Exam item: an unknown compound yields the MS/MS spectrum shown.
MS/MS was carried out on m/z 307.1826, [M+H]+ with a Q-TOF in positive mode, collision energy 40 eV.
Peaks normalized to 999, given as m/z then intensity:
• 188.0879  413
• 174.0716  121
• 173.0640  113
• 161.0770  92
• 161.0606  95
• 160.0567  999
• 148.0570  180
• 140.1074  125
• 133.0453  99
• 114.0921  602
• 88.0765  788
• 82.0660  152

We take [M+H]+, so the intact neutral weighs 307.1826 - 1.0073 = 306.1753 Da.
Formula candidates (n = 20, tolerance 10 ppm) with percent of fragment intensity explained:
C17H23FN2O2 +3.2 ppm, 100%
C7H21F3N8O2 +4.5 ppm, 66%
C10H20F2N8O +8.2 ppm, 64%
C12H26N4O3S +9.0 ppm, 92%
Only C17H23FN2O2 explains m/z 133.0453, assigning it to C9H6F+; C12H26N4O3S does not.
Since C17H23FN2O2 explains more fragment intensity than any rival, it was chosen (+3.2 ppm, RDBE 7).
Sub-formulas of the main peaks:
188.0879 C12H11FN+, loss of C5H13NO2
160.0567 C10H7FN+, loss of C7H17NO2
148.0570 C9H7FN+, loss of C8H17NO2
140.1074 C8H14NO+, loss of C9H10FNO
114.0921 C6H12NO+, loss of C11H12FNO
88.0765 C4H10NO+, loss of C13H14FNO
82.0660 C5H8N+, loss of C12H16FNO2
Cleaved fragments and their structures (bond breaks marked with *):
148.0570 *C(*)c1c[nH]c2cc(F)ccc12
82.0660 *C1CCN(*)CC1
All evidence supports C17H23FN2O2 with the connectivity COC(CN1CCC(c2c[nH]c3cc(F)ccc23)CC1)OC.
